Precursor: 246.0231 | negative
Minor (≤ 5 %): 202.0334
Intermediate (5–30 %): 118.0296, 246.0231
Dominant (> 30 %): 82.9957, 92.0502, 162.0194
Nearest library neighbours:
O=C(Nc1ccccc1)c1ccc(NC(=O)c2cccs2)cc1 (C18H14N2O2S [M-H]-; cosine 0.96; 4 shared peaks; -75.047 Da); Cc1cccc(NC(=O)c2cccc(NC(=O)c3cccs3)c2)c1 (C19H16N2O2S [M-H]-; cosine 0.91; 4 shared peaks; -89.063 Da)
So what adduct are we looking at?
[M-H]-
Exact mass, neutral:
247.0303
Elemental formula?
C12H9NO3S
Structure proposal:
O=C(O)c1ccc(NC(=O)c2cccs2)cc1
MS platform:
Orbitrap ID-X
Energy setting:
NCE 30%
